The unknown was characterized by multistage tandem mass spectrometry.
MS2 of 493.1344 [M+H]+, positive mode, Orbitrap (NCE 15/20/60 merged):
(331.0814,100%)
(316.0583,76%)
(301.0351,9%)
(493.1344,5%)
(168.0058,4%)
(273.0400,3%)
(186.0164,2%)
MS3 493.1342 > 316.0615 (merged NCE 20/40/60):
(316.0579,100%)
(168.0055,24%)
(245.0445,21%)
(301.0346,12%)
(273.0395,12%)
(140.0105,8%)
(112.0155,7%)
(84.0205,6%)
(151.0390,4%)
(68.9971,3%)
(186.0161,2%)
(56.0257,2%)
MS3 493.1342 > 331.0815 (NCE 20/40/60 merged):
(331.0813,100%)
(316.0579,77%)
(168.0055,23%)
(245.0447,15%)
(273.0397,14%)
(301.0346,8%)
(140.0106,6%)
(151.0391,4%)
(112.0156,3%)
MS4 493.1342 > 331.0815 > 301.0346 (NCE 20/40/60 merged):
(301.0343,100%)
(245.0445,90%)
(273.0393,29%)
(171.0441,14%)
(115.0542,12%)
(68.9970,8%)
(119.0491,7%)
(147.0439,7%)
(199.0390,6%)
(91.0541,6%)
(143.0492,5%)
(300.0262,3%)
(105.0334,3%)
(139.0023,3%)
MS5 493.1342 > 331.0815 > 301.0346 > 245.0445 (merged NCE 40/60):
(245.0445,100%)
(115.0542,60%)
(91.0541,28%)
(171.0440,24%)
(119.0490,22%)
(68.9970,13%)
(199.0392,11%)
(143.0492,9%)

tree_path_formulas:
C23H25O12+ -(C6H10O5)-> C17H15O7+ -(C2H6)-> C15H9O7+ -(C2O2)-> C13H9O5+
Q: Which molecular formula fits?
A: C23H24O12
Q: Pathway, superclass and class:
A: Shikimates and Phenylpropanoids / Flavonoids / Flavones
Q: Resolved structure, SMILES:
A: COc1cc(-c2cc(=O)c3c(O)c(OC)c(OC4OC(CO)C(O)C(O)C4O)cc3o2)ccc1O
Q: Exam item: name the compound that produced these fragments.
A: jaceoside
Q: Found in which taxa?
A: Centaurea virgata, Centaurea kilaea, Centaurea jacea, among others
